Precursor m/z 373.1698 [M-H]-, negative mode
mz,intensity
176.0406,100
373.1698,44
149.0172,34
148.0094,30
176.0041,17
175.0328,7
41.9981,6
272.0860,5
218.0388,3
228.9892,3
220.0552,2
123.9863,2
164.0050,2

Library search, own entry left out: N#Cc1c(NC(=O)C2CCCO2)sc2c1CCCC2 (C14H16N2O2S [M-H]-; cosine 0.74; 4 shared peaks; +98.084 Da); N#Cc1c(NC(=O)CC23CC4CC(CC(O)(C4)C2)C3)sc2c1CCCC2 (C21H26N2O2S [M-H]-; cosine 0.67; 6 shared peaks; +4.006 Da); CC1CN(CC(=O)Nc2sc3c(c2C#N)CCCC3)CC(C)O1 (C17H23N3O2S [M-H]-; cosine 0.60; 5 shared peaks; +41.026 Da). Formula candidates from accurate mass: C16H24F2N4O4 (+1.4 ppm), C19H26N4O2S (-1.5 ppm), C20H32Cl2O2 (-2.3 ppm), C21H27ClN2O2 (+2.6 ppm), C12H23FN10OS (+2.6 ppm); 41 CHNOPSFCl formulas within 5 ppm. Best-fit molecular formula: C19H26N4O2S. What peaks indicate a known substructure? 41.9981 = cyanate. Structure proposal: CC(NC(=O)c1ccc(-c2ccn[nH]2)s1)C1(N2CCOCC2)CCCC1. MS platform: Orbitrap ID-X. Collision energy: NCE 45%.
